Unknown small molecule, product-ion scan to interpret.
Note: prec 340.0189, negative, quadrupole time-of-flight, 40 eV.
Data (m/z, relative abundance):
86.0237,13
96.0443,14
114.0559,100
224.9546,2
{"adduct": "[M-H]-", "neutral_mass": "341.0263", "precursor_ion": "C14H15BrNO4-", "formula": "C14H16BrNO4", "smiles": "COc1ccc(Br)c(CC(=O)NC2(C(=O)O)CCC2)c1"}
